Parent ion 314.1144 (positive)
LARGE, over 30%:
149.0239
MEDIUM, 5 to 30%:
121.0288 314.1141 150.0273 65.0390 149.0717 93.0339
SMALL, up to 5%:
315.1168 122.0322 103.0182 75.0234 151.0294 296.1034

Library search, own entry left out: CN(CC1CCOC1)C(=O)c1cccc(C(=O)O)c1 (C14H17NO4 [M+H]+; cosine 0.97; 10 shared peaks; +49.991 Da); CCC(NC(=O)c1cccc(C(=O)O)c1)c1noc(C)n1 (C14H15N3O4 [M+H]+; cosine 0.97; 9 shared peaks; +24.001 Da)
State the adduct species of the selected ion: [M+H]+
Uncharged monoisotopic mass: 313.1063
Formulas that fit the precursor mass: C16H15N3O4 (+2.8 ppm), C10H17F2N3O6 (-4.5 ppm), C16H16ClN5 (-7.3 ppm); 45 CHNOPSFCl formulas within 10 ppm
Proposed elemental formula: C16H15N3O4
What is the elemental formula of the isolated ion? C16H16N3O4+
Can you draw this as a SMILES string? Cc1noc(C23CC(CN2C(=O)c2ccc(C(=O)O)cc2)C3)n1
Can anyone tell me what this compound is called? 4-[1-(3-methyl-1,2,4-oxadiazol-5-yl)-2-azabicyclo[2.1.1]hexane-2-carbonyl]benzoic acid
Which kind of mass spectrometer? Bruker timsTOF Pro 2
Energy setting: stepped 20/40/60 eV
CCS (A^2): 173.3
